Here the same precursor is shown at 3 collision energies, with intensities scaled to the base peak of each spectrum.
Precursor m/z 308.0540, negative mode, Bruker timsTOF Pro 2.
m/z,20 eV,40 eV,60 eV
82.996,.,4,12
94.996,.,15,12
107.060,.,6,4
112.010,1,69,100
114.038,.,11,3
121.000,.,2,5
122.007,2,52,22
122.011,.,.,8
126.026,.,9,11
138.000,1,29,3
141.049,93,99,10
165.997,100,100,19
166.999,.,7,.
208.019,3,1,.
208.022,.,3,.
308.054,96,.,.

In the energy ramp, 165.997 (C7H4NO2S-) starts as the base peak and 112.010 (C4H4N2S-) ends as it.
- By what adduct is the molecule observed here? [M-H]-
- Give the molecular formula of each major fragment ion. 165.997 C7H4NO2S-; 141.049 C6H9N2S-; 138.000 C6H4NOS-; 126.026 C5H6N2S-; 122.007 C6H4NS-; 114.038 C5H8NS-; 112.010 C4H4N2S-; 94.996 C5H3S-
- Write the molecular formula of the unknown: C13H15N3O2S2
- Identify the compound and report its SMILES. CCc1nc(NC(=O)CNC(=O)c2ccsc2)sc1C
